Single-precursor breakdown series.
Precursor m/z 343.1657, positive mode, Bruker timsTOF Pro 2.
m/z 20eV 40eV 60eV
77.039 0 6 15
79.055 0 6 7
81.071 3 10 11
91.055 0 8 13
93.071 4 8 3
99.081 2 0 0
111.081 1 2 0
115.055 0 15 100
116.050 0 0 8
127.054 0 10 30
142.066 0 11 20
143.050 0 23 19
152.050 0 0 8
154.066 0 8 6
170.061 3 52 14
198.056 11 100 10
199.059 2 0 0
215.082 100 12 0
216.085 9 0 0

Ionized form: [M+H]+. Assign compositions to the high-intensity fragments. 215.082 C12H11N2O2+; 198.056 C12H8NO2+; 170.061 C11H8NO+; 142.066 C10H8N+; 91.055 C7H7+; 81.071 C6H9+; 77.039 C6H5+. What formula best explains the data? C19H22N2O4. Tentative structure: O=C(NC1(CCO)CCOCC1)c1noc2c1CCc1ccccc1-2. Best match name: N-[4-(2-hydroxyethyl)oxan-4-yl]-4H,5H-naphtho[2,1-d][1,2]oxazole-3-carboxamide.
